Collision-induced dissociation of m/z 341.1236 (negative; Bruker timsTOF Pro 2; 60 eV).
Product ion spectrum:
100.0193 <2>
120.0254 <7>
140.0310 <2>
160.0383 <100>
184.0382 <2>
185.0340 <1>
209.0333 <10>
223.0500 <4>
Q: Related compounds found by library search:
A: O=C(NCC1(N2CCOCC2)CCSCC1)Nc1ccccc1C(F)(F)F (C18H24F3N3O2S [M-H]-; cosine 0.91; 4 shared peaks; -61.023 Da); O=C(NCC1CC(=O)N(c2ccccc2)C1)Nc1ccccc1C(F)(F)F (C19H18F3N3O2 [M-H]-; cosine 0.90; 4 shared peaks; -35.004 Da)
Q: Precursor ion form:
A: [M-H]-
Q: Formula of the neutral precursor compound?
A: C15H17F3N4O2
Q: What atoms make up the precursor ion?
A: C15H16F3N4O2-
Q: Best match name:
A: 3-[(2S)-1-hydroxypropan-2-yl]-1-{3-methyl-1-[3-(trifluoromethyl)phenyl]-1H-pyrazol-5-yl}urea
Q: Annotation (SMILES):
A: Cc1cc(NC(=O)NC(C)CO)n(-c2cccc(C(F)(F)F)c2)n1
